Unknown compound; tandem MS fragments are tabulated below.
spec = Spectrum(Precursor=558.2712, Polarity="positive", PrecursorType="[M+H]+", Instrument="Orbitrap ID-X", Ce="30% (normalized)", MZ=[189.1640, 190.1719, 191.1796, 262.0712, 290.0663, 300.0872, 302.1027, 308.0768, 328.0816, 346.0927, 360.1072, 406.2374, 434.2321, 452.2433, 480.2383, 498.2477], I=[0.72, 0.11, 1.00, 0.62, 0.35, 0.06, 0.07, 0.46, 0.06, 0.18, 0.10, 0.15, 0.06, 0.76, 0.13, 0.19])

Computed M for [M+H]+: 558.2712 - 1.0073 = 557.2639
Mass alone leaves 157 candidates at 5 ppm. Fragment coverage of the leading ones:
C22H37FN9O5P 0.0 ppm, 92%
C24H49ClN3O3PS2 -0.4 ppm, 88%
C24H41ClN7O4P -1.2 ppm, 81%
C30H39NO9 +2.6 ppm, 94%
Formula C30H39NO9 matches the most product ion signal (+2.6 ppm, 12 rings plus double bonds).
Breaking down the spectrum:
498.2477 C28H36NO7+, loss of acetic acid (C2H4O2)
452.2433 C27H34NO5+, loss of C3H6O4
406.2374 C26H32NO3+, loss of C4H8O6
346.0927 C17H16NO7+, loss of C13H24O2
308.0768 C14H14NO7+, loss of C16H26O2
290.0663 C14H12NO6+, loss of C16H28O3
262.0712 C13H12NO5+, loss of C17H28O4
191.1796 C14H23+, loss of C16H17NO9
189.1640 C14H21+, loss of C16H19NO9
Parts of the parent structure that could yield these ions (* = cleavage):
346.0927 *C(C)C1(*)Cc2c(O)cc3c(c2O1)CN(C(CCC(=O)O)C(=O)O)C3=O
308.0768 *Cc1c(O)cc2c(c1O*)CN(C(CCC(=O)O)C(=O)O)C2=O
290.0663 *Cc1c(O)cc2c(c1*)CN(C(CCC(=O)O)C(=O)O)C2=O
Pretty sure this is c1(O)cc2c(c3c1CC1(O3)C(C)CCC3C(C)(C)C(OC(C)=O)CCC31C)CN(C(CCC(=O)O)C(=O)O)C2=O - formula checks out as C30H39NO9.
